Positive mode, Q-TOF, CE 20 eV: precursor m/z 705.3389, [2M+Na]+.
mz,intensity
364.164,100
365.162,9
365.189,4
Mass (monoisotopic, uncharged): 341.1739
What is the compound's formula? C19H23N3O3
Deduce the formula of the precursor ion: C38H46N6NaO6+
Annotated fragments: 364.164 C19H23N3NaO3+
